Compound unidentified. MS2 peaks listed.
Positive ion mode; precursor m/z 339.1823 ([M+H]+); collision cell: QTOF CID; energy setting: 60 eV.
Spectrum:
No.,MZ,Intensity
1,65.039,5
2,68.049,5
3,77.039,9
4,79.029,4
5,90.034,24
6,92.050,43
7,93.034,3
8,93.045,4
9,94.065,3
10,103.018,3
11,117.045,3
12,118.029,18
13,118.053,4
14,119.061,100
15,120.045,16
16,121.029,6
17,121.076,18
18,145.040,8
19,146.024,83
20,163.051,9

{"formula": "C19H22N4O2", "smiles": "n1c(C(=O)Nc2ccc(C(=O)NC(C)CC)cc2)ccnc1C1CC1"}
